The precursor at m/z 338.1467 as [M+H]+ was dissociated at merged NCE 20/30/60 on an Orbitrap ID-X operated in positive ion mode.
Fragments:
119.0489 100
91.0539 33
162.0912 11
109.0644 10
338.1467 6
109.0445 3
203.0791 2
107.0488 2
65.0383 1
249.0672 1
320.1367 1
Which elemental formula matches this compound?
C17H18F3N3O
Exercise: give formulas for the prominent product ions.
162.0912 C10H12NO+, 119.0489 C8H7O+, 91.0539 C7H7+
Top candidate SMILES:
Cc1ccccc1C(=O)NCCn1nc(C(F)(F)F)cc1C1CC1
